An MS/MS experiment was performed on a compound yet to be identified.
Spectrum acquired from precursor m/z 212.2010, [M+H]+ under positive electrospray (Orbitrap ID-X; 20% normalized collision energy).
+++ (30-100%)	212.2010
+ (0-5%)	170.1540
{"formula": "C13H25NO", "smiles": "CCNC(=O)C1CC(C)CCC1C(C)C", "name": "Ethyl menthane carboxamide"}
